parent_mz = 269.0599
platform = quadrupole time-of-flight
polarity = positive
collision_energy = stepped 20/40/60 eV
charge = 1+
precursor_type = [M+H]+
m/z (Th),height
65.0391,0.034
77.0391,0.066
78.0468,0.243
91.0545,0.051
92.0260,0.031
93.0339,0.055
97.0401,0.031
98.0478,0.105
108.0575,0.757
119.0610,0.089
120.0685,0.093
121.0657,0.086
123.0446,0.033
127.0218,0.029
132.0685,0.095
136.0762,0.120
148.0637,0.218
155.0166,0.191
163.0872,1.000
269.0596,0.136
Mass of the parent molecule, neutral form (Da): 268.0518. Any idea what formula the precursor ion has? C11H13N2O4S+. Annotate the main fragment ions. 155.0166 C7H7O2S+; 108.0575 C7H8O+; 98.0478 C4H6N2O+; 78.0468 C6H6+; 77.0391 C6H5+. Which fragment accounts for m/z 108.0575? C7H8O+. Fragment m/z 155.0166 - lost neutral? C4H6N2O2. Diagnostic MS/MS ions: 77.0391 = phenyl. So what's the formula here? C11H12N2O4S. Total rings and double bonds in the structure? 7. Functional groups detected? methoxy, benzene ring. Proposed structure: COc1ccc(S(=O)(=O)Cc2noc(C)n2)cc1.
